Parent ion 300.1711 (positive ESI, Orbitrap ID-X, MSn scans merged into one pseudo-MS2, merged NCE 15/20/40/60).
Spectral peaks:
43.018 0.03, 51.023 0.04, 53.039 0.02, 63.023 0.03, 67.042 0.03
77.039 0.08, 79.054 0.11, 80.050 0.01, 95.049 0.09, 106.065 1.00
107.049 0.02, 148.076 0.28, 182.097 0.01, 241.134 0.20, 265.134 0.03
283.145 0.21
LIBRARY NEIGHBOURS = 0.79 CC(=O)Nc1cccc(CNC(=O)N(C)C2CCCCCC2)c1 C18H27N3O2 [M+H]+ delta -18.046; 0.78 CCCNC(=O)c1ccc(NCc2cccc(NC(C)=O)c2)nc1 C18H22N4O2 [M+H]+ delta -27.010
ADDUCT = [M+NH4]+
CANDIDATE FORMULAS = C10H18N8S (-0.8 ppm), C17H18N2O2 (+1.6 ppm), C12H21F3N2S (-1.7 ppm), C15H23O3P (-4.3 ppm), C16H23ClO2 (-4.9 ppm); 14 CHNOPSFCl formulas within 5 ppm
FORMULA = C17H18N2O2
PRECURSOR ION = C17H22N3O2+
DIAGNOSTIC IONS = 77.039 = phenyl
CLASS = Benzenoids > Benzene and substituted derivatives > Diphenylmethanes
GROUPS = amide; benzene ring
SMILES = c1(NC(C)=O)ccc(Cc2ccc(NC(C)=O)cc2)cc1
NAME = 4',4''-Methylenebis(acetanilide)
